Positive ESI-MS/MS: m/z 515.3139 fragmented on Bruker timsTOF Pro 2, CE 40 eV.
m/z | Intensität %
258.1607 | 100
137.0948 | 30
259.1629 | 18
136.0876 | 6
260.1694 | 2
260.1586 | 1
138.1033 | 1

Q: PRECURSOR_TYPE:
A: [2M+H]+
Q: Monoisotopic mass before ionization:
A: 257.1528
Q: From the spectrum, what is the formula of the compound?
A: C15H19N3O
Q: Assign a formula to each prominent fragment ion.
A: 258.1607 C15H20N3O+; 137.0948 C9H13O+; 136.0876 C7H10N3+
Q: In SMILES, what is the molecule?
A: C(C)c1ccccc1OCc1nnc2n1CCCC2
